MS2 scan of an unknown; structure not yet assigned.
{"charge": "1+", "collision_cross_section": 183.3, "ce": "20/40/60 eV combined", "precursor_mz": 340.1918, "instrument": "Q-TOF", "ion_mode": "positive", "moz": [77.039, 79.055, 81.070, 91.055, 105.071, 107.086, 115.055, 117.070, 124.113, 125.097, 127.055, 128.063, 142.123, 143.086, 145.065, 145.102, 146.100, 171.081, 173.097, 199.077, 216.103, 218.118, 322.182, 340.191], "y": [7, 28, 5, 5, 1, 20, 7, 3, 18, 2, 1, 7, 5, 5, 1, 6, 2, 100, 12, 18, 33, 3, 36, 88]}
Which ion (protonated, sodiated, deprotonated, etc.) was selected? [M+H]+
Elemental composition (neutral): C21H25NO3
Structure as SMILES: O=C(Cc1coc2cc3c(cc12)CCC3)NC1C2CCC(C2)C1CO
